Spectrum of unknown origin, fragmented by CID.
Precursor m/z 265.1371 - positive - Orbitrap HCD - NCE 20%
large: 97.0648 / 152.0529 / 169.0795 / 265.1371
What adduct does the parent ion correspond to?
[M+H]+
If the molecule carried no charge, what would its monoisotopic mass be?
264.1296
What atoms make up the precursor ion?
C14H21N2OS+
Molecular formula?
C14H20N2OS
Anyone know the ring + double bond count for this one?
6
Enter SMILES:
CC1(C)CC1C(=O)NCc1nc2c(s1)CCCC2
